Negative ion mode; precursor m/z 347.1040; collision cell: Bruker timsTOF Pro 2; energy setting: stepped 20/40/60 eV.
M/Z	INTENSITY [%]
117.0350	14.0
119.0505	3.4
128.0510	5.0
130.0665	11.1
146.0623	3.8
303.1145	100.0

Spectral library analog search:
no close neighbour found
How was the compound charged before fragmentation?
[M-H]-
Formula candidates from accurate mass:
C20H16N2O4 (+0.8 ppm), C11H25ClN2O6S (-2.6 ppm), C23H18ClF (+9.1 ppm); 99 CHNOPSFCl formulas within 10 ppm
Give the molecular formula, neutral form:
C20H16N2O4
Neutral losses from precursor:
CO2 (carbon dioxide) to 303.1145
Propose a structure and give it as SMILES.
O=C(Cc1c[nH]c2ccccc12)NCc1c(C(=O)O)oc2ccccc12
